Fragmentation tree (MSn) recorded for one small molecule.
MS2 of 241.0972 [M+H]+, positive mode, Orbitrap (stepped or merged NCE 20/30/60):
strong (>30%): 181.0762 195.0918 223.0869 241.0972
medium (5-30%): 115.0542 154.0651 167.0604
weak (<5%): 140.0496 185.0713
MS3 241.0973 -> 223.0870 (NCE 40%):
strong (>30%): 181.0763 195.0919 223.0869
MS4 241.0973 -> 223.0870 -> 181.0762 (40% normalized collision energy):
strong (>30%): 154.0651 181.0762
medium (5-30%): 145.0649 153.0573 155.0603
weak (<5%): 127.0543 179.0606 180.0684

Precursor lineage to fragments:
C14H13N2O2+ -(H2O)-> C14H11N2O+ -(C2H2O)-> C12H9N2+
Give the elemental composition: C14H12N2O2
What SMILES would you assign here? O=C(O)CCc1nccc2c1[nH]c1ccccc12
Molecule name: 3-(9H-pyrido(3,4-b)indol-1-yl)propanoic acid
Primary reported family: Simaroubaceae
